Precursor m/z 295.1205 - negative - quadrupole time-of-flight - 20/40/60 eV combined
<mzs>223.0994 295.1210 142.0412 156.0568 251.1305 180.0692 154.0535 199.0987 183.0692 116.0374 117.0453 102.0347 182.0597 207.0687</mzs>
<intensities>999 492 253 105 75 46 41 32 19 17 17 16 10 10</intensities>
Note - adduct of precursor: [M-H]-
Proposed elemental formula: C16H16N4O2
Major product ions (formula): 251.1305 C15H15N4-, 223.0994 C13H11N4-, 199.0987 C11H11N4-
Neutral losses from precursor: CO2 (carbon dioxide) to 251.1305
Proposed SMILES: O=C(O)CCCc1nc2ccccc2c2nc(C3CC3)nn12
